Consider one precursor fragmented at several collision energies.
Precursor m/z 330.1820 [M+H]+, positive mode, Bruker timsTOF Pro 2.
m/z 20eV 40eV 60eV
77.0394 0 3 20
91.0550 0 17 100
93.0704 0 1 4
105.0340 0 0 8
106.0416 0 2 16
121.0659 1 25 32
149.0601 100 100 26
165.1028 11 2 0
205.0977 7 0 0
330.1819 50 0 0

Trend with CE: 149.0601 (C9H9O2+) dominant early, 91.0550 (C7H7+) dominant late.
What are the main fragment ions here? 165.1028 C9H13N2O+, 149.0601 C9H9O2+, 121.0659 C8H9O+, 91.0550 C7H7+, 77.0394 C6H5+
Formula: C18H23N3O3
Structure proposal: COc1cc(C(=O)NC2CCC(Cc3nnc(C)o3)C2)ccc1C
